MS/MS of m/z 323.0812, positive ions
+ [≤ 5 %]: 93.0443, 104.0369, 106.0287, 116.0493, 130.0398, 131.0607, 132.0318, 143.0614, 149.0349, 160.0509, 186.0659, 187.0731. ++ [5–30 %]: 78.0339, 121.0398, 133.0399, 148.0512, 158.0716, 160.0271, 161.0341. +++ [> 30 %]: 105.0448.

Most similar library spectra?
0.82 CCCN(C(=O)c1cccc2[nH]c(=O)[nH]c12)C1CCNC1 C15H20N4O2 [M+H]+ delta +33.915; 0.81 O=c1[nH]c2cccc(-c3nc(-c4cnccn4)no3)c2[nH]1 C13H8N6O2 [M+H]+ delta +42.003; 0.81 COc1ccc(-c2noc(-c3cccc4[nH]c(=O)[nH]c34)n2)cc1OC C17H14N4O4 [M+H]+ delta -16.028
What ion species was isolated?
[M+H]+
Enter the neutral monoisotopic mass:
322.0736
Formula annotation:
C13H14N4O4S
State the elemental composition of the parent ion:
C13H15N4O4S+
Peak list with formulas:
133.0399 C7H5N2O+; 105.0448 C6H5N2+; 104.0369 C6H4N2+
2D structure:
CCS(=O)(=O)CCc1noc(-c2cccc3[nH]c(=O)[nH]c23)n1
MS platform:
Bruker timsTOF Pro 2
CE:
60 eV
Collision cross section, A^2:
166.0
